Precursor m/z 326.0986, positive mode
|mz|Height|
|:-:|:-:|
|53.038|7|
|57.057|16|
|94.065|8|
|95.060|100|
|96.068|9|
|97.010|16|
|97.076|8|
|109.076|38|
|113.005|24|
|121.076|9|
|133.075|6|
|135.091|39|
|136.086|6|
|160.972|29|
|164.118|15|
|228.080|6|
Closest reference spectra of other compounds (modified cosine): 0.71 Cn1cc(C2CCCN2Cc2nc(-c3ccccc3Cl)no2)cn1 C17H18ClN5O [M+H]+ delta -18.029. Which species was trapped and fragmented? [M+H]+. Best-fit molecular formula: C14H19N3O2S2. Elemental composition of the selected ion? C14H20N3O2S2+. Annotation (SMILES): Cc1ccc(S(=O)(=O)N2CCCC(c3ccn(C)n3)C2)s1. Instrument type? Orbitrap ID-X. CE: 60% (normalized).
